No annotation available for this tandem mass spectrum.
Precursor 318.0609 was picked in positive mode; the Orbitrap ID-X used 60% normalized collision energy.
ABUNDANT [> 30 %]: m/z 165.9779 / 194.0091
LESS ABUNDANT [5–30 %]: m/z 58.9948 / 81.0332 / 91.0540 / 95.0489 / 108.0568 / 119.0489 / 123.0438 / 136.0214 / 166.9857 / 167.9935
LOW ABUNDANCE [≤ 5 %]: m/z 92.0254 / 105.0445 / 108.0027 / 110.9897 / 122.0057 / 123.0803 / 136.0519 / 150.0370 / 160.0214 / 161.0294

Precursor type [M+H]+; M(neutral) = 318.0609 - 1.0073 = 317.0536 Da.
Q: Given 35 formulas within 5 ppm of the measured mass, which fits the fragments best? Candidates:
C11H16ClN5S2 +0.2 ppm, 82%
C9H12FN7OS2 +2.4 ppm, 96%
C16H15NO2S2 -2.5 ppm, 99%
C10H14F3NO5S -2.7 ppm, 84%
C10H11F4NO6 +4.3 ppm, 82%
C16H15NO2S2 is favoured by the fragmentation data (-2.5 ppm; RDBE 10).
Sub-formulas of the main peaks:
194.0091 C9H8NS2+, loss of C7H8O2
167.9935 C7H6NS2+, loss of C9H10O2
166.9857 C7H5NS2+, loss of C9H11O2
165.9779 C7H4NS2+, loss of C9H12O2
136.0214 C7H6NS+, loss of C9H10O2S
123.0438 C7H7O2+, loss of C9H9NS2
108.0568 C7H8O+, loss of C9H8NOS2
95.0489 C6H7O+, loss of C10H9NOS2
91.0540 C7H7+, loss of C9H9NO2S2
Substructure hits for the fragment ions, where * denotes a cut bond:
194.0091 *CCSc1nc2ccccc2s1
167.9935 *Sc1nc2ccccc2s1
166.9857 *Sc1nc2ccccc2s1
165.9779 *Sc1nc2ccccc2s1
The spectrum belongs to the C16H15NO2S2 compound COc1ccc(OCCSc2nc3ccccc3s2)cc1.
